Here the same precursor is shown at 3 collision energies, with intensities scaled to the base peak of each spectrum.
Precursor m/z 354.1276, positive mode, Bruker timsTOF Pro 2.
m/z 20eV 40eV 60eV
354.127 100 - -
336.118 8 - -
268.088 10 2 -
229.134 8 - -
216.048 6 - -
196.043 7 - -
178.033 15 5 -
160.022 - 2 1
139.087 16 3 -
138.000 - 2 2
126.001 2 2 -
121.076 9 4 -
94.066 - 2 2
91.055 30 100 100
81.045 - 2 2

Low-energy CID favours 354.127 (C19H20N3O2S+), whereas high-energy CID favours 91.055 (C7H7+).
Adduct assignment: [M+H]+
Neutral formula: C19H19N3O2S
Enter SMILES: O=C(Nc1ccsc1)C1CCOC1c1cnn(Cc2ccccc2)c1
